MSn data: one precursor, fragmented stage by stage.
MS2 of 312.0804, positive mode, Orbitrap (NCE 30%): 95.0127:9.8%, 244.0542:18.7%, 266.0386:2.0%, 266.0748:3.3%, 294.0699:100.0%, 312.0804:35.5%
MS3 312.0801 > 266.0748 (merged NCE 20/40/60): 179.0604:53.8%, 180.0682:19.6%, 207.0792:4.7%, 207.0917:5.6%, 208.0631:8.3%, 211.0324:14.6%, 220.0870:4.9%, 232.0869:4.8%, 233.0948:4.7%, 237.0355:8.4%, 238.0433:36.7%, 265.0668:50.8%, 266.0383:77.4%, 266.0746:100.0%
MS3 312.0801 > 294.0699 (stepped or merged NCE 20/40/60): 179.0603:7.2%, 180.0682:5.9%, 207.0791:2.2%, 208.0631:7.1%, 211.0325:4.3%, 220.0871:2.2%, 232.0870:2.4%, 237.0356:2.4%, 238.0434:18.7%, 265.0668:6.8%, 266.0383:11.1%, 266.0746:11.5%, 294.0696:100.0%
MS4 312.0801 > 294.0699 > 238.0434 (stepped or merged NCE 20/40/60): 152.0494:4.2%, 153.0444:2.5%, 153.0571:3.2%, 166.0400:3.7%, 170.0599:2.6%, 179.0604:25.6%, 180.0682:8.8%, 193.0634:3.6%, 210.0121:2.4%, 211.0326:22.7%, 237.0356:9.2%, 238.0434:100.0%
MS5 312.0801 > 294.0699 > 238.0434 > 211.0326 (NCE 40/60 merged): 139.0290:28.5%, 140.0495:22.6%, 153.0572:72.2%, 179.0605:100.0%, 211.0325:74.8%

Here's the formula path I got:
C16H14N3O2S+ -(CH2O2)-> C15H12N3S+
C16H14N3O2S+ -(H2O)-> C16H12N3OS+ -(C3H4O)-> C13H8N3S+ -(CHN)-> C12H7N2S+
- Adduct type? [M+H]+
- From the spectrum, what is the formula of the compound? C16H13N3O2S
- Best-matching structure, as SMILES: O=C(Nc1ccccc1-c1cn2c(n1)SCC2)c1ccco1
